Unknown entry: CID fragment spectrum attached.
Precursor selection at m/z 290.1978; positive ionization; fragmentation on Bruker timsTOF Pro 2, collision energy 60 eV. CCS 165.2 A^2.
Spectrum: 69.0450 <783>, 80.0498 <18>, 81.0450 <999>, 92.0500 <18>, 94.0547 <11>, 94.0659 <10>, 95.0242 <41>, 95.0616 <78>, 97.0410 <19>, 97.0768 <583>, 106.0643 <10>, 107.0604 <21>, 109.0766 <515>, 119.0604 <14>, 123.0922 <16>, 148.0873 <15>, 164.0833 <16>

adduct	[M+H]+
formula	C15H23N5O
groups	secondary amine, imidazole, pyrazole
smiles	C(NC1CCOC1c1ccnn1CC)c1cncn1CC
